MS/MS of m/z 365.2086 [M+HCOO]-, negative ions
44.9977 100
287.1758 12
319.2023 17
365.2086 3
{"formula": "C18H28N2O3", "precursor_ion": "C19H29N2O5-", "groups": "amide, alcohol, methoxy, secondary amine, benzene ring, pyrrolidine", "smiles": "COC(C1CCCN1)C(C)C(=O)NC(C)C(O)c1ccccc1", "name": "Dap-NE", "instrument": "Orbitrap ID-X", "collision_energy": "stepped or merged NCE 15/20/60"}
